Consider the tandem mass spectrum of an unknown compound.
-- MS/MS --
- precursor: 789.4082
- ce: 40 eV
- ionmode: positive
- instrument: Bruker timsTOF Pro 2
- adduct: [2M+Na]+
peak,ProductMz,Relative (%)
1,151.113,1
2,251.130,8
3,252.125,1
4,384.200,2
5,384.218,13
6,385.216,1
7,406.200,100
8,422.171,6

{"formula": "C23H29NO4", "smiles": "CC(OC(=O)C12CC3CC(CC(O)(C3)C1)C2)C(=O)N1CCCc2ccccc21", "name": "1-oxo-1-(1,2,3,4-tetrahydroquinolin-1-yl)propan-2-yl 3-hydroxyadamantane-1-carboxylate"}
